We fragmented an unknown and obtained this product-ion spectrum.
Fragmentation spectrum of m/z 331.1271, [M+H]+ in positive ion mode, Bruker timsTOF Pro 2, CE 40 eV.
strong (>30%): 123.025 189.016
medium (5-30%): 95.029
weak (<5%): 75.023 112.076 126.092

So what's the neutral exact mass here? 330.1191. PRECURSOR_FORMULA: C15H18F3N2O3+. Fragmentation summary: 189.016 C8H4F3O2+, 123.025 C7H4FO+. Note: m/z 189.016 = C8H4F3O2+. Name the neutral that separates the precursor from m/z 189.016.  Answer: C7H14N2O. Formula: C15H17F3N2O3. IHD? 7. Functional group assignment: amide; tertiary amine; benzene ring; morpholine; pyrrolidine; trifluoromethyl. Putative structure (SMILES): CN1CCOC2CN(C(=O)c3ccccc3OC(F)(F)F)CC21.
